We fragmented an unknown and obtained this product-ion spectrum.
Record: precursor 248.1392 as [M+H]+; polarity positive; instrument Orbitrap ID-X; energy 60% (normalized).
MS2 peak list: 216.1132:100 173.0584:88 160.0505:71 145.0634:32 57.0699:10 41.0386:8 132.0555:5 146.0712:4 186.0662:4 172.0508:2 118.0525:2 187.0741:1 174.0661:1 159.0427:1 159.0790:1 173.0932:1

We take [M+H]+, so the intact neutral weighs 248.1392 - 1.0073 = 247.1319 Da.
5 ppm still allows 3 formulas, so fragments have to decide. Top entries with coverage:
C13H17N3O2 -0.6 ppm, 98%
C8H18ClN7 +2.8 ppm, 56%
C8H17F4N3O +4.6 ppm, 43%
For C13H17N3O2, m/z 216.1132 corresponds to C12H14N3O+; C8H18ClN7 offers no such fragment.
Going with C13H17N3O2 here - most fragments fit it, -0.6 ppm off, RDBE 7.
The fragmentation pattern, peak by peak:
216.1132 C12H14N3O+, loss of methanol (CH4O)
173.0584 C9H7N3O+, loss of C4H11O
160.0505 C8H6N3O+, loss of C5H12O
145.0634 C8H7N3+, loss of C5H11O2
57.0699 C4H9+, loss of C9H9N3O2; butyl cation
Structural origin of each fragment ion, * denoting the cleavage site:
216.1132 *C(=O)Nc1nc2ccc(CCCC)cc2[nH]1
173.0584 *Cc1ccc2nc(NC(*)=O)[nH]c2c1
160.0505 *C(=O)Nc1nc2ccc(*)cc2[nH]1
145.0634 *Cc1ccc2nc(N*)[nH]c2c1
Output: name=Parbendazole; formula=C13H17N3O2; smiles=CCCCc1ccc2nc(NC(=O)OC)[nH]c2c1
